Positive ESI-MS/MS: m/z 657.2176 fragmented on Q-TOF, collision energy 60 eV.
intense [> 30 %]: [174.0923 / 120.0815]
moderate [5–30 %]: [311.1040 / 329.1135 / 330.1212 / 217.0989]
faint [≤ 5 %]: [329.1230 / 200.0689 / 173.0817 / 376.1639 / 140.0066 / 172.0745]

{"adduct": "[2M+H]+", "formula": "C17H16N2O5", "smiles": "CC1CC(NC(=O)c2ccc(C(=O)O)o2)C(=O)N1c1ccccc1"}
